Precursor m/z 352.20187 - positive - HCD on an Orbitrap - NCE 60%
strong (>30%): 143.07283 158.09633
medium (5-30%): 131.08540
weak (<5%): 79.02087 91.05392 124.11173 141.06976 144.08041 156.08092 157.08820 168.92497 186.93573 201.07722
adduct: [M+H]+
neutral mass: 351.1947
precursor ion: C21H26N3O2+
formula: C21H25N3O2
smiles: Cc1cccc2c(CCN3C(=O)C4CC5CCCCC5N4C3=O)c[nH]c12
